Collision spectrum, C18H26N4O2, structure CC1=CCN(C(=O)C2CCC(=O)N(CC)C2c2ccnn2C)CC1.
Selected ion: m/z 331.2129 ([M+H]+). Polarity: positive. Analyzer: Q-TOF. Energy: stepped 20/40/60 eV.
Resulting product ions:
79.0545   9 "C6H7+", 81.0700   10 "C6H9+", 82.0654   50 "C5H8N+", 83.0625   13 "C4H7N2+", 96.0811   19 "C6H10N+", 124.0763   10 "C7H10NO+", 147.0561   30 "C8H7N2O+", 152.0712   12 "C8H10NO2+", 161.0718   10 "C9H9N2O+", 189.0666   28 "C10H9N2O2+", 234.1245   49 "C12H16N3O2+", 331.2132   100 "C18H27N4O2+"
CCS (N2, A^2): 182.3
